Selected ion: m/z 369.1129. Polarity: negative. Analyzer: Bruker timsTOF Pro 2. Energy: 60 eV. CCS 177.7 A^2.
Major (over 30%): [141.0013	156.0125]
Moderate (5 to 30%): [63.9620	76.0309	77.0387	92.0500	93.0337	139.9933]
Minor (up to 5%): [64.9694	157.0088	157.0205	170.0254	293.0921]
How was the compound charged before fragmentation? [M-H]-. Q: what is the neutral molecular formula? C16H22N2O6S. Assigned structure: COCC1CCCN(C(=O)CNS(=O)(=O)c2ccc(C(=O)O)cc2)C1.
